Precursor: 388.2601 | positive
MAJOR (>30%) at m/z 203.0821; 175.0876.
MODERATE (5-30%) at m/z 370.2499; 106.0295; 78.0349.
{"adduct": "[M+H]+", "formula": "C22H33N3O3", "neutral_losses": "H2O (water) to 370.2499", "name": "(2S)-N-[(4-tert-butyl-1-hydroxycyclohexyl)methyl]-1-(pyridine-2-carbonyl)pyrrolidine-2-carboxamide", "smiles": "CC(C)(C)C1CCC(O)(CNC(=O)C2CCCN2C(=O)c2ccccn2)CC1", "instrument": "Bruker timsTOF Pro 2", "collision_energy": "20/40/60 eV combined", "ccs": "201.7"}
